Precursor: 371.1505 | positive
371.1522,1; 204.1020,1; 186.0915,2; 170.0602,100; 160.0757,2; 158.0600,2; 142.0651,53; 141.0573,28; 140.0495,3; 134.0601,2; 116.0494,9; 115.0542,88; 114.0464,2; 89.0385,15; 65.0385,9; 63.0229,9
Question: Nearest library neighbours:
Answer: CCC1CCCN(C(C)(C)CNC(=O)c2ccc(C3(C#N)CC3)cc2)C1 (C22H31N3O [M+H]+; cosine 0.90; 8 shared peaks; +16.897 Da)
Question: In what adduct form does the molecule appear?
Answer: [M+H]+
Question: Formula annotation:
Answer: C22H18N4O2
Question: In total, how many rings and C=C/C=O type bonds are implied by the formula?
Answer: 16
Question: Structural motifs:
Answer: amide; benzene ring
Question: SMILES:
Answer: Cn1nc(-c2ccccc2NC(=O)c2ccc(-n3cccc3)cc2)ccc1=O
Question: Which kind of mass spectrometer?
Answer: Orbitrap ID-X, MSn scans merged into one pseudo-MS2
Question: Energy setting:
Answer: stepped or merged NCE 15/20/40/60
